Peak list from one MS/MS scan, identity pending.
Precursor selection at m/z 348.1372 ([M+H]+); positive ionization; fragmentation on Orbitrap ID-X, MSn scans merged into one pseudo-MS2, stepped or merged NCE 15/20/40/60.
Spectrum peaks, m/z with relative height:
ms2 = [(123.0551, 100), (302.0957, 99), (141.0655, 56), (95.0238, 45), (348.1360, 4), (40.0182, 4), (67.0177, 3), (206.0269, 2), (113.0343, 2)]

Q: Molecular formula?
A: C17H21N3O3S
Q: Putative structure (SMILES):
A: CCOC(=O)c1c(NC(=O)c2ccn(CC)n2)sc2c1CCCC2
